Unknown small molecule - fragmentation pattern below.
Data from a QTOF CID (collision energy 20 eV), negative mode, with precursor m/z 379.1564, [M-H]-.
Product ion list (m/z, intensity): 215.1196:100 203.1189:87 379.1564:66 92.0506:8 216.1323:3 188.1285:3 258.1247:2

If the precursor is [M-H]-, then M = 379.1564 + 1.0073 = 380.1637 Da.
Taking C21H21FN4O2 from the 97 candidates at 10 ppm (-3.1 ppm error, RDBE 13).
Proposed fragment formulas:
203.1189 C12H15N2O-, loss of C9H5FN2O
92.0506 C6H6N-, loss of C15H14FN3O2
Assigned: 1-{[3-(4-fluorophenyl)-1,2,4-oxadiazol-5-yl]methyl}-N-phenylpiperidine-3-carboxamide / C21H21FN4O2 / O=C(Nc1ccccc1)C1CCCN(Cc2nc(-c3ccc(F)cc3)no2)C1
